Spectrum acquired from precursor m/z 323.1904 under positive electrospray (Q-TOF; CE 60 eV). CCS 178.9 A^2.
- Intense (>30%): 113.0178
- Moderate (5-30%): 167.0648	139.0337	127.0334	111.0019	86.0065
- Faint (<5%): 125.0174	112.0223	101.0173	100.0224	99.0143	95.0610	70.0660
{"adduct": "[M+H]+", "neutral_mass": "322.1827", "precursor_ion": "C16H27N4OS+", "fragments": "139.0337 C6H7N2S+, 127.0334 C5H7N2S+, 113.0178 C4H5N2S+", "formula": "C16H26N4OS", "smiles": "C1CN(c2nccs2)CCC1NCCC(=O)NC1CCCC1", "name": "N-cyclopentyl-3-{[1-(1,3-thiazol-2-yl)piperidin-4-yl]amino}propanamide"}
